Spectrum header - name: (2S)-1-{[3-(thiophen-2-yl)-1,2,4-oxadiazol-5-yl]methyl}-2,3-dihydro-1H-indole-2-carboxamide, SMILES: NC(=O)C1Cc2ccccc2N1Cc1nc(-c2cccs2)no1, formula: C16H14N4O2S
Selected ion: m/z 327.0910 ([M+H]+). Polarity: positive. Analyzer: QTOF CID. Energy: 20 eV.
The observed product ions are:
# abundant (> 30 %)
118.0654 [C8H8N+],175.0874 [C10H11N2O+],282.0698 [C15H12N3OS+]
# less abundant (5–30 %)
130.0657 [C9H8N+],254.0744 [C14H12N3S+]
# low abundance (≤ 5 %)
147.0917 [C9H11N2+]
